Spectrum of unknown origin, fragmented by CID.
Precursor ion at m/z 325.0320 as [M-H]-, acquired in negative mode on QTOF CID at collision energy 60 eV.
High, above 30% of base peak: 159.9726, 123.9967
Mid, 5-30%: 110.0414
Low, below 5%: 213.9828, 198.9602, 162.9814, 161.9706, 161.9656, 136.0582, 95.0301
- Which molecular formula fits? C15H13Cl2FN2O
- Substructures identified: amide, aniline nitrogen, benzene ring, aryl fluoride, aryl chloride
- Can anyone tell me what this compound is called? N-(2,4-dichlorophenyl)-2-[(4-fluorophenyl)amino]propanamide
- Annotated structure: c1cc(Cl)cc(Cl)c1NC(=O)C(C)Nc1ccc(F)cc1
